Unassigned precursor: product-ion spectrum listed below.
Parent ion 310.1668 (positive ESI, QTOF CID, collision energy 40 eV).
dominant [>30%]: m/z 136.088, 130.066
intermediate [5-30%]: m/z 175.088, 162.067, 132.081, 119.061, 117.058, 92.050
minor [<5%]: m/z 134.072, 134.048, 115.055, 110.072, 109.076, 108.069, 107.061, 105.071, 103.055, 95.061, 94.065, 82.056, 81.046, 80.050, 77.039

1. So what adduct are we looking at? [M+H]+
2. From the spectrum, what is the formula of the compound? C17H19N5O
3. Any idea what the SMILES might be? O=C(Nc1ccc(C2CC2)nn1)NC(c1ccncc1)C1CC1
